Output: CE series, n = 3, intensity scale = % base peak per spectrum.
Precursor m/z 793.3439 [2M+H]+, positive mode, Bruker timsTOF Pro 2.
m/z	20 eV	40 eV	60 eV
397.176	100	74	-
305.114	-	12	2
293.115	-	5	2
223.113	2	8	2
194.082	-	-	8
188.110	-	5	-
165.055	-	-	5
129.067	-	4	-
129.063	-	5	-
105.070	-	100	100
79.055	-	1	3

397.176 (C22H25N2O5+) is most intense at low collision energy but is overtaken by 105.070 (C8H9+) at high collision energy.
FRAGMENTS: 397.176 C22H25N2O5+; 305.114 C15H17N2O5+; 105.070 C8H9+
FORMULA: C22H24N2O5
SMILES: C(Oc1cccc(CNC(=O)C2CCC(=O)N2Cc2ccc(C)cc2)c1)C(=O)O
